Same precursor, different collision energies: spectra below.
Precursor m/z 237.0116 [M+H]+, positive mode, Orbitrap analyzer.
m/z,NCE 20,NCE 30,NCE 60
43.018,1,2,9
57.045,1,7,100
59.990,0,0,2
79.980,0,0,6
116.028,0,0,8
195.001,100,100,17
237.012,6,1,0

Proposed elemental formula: C5H8N4O3S2
Give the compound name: methazolamide
Best-matching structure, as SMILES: CC(=O)N=c1sc(S(N)(=O)=O)nn1C
